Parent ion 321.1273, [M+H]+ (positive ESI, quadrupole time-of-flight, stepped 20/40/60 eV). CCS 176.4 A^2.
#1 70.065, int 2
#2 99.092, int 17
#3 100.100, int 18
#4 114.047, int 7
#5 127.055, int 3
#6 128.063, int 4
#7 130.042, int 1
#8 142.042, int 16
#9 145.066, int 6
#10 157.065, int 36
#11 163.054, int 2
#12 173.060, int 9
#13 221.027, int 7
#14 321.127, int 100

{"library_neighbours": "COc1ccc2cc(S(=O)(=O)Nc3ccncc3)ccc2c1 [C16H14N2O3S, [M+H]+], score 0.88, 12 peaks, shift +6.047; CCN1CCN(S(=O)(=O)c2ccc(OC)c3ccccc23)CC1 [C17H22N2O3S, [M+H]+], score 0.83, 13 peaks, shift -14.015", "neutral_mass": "320.1195", "formula": "C16H20N2O3S", "groups": "methoxy, tertiary amine, sulfonamide, benzene ring, piperazine", "smiles": "c1(S(=O)(=O)N2CCN(C)CC2)ccc2cc(OC)ccc2c1"}
